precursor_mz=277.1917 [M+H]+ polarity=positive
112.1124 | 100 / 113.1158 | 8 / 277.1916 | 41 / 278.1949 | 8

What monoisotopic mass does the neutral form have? 276.1838. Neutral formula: C16H24N2O2. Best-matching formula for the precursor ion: C16H25N2O2+. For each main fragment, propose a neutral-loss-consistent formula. 112.1124 C7H14N+. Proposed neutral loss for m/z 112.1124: C9H11NO2. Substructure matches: amide, methoxy, tertiary amine, benzene ring, piperidine. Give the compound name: N-(2-methoxyphenyl)-3-(4-methylpiperidin-1-yl)propanamide. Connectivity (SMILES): COc1ccccc1NC(=O)CCN1CCC(C)CC1. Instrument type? Bruker timsTOF Pro 2. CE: 20 eV. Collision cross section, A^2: 172.2.
